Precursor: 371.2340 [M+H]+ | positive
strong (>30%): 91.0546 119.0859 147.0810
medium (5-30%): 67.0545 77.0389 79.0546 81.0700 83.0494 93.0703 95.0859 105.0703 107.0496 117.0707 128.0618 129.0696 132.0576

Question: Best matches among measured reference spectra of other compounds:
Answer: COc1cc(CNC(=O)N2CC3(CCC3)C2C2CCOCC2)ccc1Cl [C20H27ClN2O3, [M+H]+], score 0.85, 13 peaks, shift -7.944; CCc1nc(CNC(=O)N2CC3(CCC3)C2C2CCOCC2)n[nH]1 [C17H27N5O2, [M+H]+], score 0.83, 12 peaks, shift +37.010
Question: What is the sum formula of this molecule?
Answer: C22H30N2O3
Question: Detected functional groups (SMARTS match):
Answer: urea; benzene ring
Question: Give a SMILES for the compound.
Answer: O=C(NCCc1ccc2c(c1)CCO2)N1CC2(CCC2)C1C1CCOCC1
Question: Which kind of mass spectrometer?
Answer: Bruker timsTOF Pro 2
Question: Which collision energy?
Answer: 60 eV
Question: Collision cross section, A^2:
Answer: 188.5
